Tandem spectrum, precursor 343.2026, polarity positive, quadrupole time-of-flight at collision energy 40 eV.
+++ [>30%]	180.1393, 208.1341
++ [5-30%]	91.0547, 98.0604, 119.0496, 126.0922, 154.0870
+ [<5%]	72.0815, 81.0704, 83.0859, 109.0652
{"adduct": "[M+H]+", "formula": "C20H26N2O3", "smiles": "O=C(NC1COc2ccccc21)C1CCCCC1C(=O)N1CCCC1", "name": "N-(2,3-dihydro-1-benzofuran-3-yl)-2-(pyrrolidine-1-carbonyl)cyclohexane-1-carboxamide"}
